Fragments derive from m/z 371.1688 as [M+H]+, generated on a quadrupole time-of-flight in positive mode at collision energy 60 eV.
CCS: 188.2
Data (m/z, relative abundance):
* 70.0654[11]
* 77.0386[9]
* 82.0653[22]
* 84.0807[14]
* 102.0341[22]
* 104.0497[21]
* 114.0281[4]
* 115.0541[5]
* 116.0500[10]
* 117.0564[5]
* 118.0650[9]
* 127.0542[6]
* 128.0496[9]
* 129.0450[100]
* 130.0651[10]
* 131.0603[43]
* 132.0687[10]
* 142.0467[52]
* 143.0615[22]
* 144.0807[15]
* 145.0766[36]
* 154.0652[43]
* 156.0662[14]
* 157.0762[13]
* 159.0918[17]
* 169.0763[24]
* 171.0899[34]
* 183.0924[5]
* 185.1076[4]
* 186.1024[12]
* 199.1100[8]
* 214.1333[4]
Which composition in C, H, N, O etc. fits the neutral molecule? C20H20F2N4O
Canonical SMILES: N#Cc1ccccc1N1CCCN(CC(=O)Nc2ccc(F)c(F)c2)CC1
